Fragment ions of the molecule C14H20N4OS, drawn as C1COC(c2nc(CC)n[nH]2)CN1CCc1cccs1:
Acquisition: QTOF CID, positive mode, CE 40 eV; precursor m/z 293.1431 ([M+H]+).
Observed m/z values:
STRONG (over 30%): 111.0267 [C6H7S+]
MEDIUM (5 to 30%): 77.0387 124.0873 [C6H10N3+] 125.0419 [C7H9S+] 167.1288 [C8H15N4+] 195.1241 [C9H15N4O+]
WEAK (up to 5%): 67.0544 [C5H7+] 154.0685 [C8H12NS+]
Ion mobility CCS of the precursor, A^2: 162.8
